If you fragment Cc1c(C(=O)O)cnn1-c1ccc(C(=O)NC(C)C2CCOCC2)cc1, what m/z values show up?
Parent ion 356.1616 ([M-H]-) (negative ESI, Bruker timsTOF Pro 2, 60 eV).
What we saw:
Peak,mz,relative abundance,annotation
1,247.1492,5,
2,247.1454,5,
3,159.0573,2,C9H7N2O-
4,157.0768,9,C10H9N2-
5,157.0731,3,
6,156.0698,5,C10H8N2-
7,134.0495,3,
8,134.0473,2,
9,130.0666,6,C9H8N-
10,128.0500,3,C9H6N-
11,118.0661,5,C8H8N-
12,118.0639,8,
13,116.0496,5,C8H6N-
14,92.0506,100,C6H6N-
CCS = 208.5
